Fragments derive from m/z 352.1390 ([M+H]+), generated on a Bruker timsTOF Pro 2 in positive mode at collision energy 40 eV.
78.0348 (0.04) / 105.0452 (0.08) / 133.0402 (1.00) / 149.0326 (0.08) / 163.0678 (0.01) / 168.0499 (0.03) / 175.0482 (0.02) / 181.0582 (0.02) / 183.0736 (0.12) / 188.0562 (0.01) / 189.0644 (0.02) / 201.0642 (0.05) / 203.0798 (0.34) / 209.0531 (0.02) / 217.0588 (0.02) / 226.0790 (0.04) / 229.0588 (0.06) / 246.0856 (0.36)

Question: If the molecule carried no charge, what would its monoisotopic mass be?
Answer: 351.1307
Question: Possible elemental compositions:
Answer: C11H22N5O6P (+2.7 ppm), C16H16F3N5O (+2.9 ppm), C17H25Cl2F2N (-4.2 ppm); 66 CHNOPSFCl formulas within 10 ppm
Question: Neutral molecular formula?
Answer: C16H16F3N5O
Question: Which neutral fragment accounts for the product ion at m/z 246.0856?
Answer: C6H6N2
Question: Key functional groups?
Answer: amide, nitrile, piperidine, imidazole, trifluoromethyl
Question: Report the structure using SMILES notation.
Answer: Cn1cc(C#N)cc1C(=O)N1CCCC(c2ncc(C(F)(F)F)[nH]2)C1
Question: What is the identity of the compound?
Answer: 1-methyl-5-{3-[5-(trifluoromethyl)-1H-imidazol-2-yl]piperidine-1-carbonyl}-1H-pyrrole-3-carbonitrile
